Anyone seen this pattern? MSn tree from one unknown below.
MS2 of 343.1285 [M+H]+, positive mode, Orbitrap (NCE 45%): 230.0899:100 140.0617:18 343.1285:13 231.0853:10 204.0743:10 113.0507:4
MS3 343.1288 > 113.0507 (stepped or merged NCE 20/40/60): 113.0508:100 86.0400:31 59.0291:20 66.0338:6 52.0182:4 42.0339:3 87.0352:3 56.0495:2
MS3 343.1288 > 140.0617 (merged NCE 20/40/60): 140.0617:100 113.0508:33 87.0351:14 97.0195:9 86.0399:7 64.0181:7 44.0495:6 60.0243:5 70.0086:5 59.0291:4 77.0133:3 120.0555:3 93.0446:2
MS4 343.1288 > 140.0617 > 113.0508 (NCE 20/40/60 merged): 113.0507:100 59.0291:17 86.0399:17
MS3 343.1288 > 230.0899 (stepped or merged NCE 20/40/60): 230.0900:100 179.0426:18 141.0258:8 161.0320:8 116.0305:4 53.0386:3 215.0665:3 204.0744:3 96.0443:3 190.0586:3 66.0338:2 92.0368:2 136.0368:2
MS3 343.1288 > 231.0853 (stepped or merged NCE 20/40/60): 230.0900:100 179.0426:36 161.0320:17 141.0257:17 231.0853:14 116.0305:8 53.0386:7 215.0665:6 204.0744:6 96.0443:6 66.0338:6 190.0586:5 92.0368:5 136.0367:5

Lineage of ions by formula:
C14H15F4N6+ -(C8H8F3N3)-> C6H7FN3+ -(CHN)-> C5H6FN2+
C14H15F4N6+ -(C4H4FN3)-> C10H11F3N3+
C14H15F4N6+ -(C5H5FN2)-> C9H10F3N4+
1. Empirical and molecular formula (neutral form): C14H14F4N6
2. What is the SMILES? Cc1cc(C(F)(F)F)nc(N2CCN(c3ncncc3F)CC2)n1
3. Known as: 2-[4-(5-fluoropyrimidin-4-yl)piperazin-1-yl]-4-methyl-6-(trifluoromethyl)pyrimidine
